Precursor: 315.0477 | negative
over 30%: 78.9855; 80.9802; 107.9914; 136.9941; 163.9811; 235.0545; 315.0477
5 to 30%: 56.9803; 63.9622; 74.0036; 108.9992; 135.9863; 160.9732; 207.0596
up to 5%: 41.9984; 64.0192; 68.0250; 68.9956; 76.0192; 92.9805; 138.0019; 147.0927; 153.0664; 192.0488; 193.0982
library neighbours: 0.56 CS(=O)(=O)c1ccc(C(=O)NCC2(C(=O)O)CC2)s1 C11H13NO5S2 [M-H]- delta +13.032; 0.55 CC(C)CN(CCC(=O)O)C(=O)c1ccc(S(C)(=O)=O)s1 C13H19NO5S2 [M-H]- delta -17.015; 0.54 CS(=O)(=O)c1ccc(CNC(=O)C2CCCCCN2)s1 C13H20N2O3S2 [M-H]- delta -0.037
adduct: [M-H]-
formula: C12H16N2O4S2
smiles: CS(=O)(=O)c1cc(C(=O)NCC(=O)N2CCCC2)cs1
instrument: Orbitrap ID-X, MSn scans merged into one pseudo-MS2
collision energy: merged NCE 15/20/30/40/60
